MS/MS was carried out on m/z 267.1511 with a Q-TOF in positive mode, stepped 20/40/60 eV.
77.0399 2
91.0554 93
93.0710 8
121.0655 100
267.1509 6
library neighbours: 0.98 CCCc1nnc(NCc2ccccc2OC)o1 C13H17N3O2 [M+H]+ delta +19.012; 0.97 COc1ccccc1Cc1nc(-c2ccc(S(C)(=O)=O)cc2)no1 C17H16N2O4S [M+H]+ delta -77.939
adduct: [M+H]+
formula: C14H19FN2O2
smiles: COc1ccccc1CN(C)C(=O)C1(F)CCNC1
name: 3-fluoro-N-[(2-methoxyphenyl)methyl]-N-methylpyrrolidine-3-carboxamide
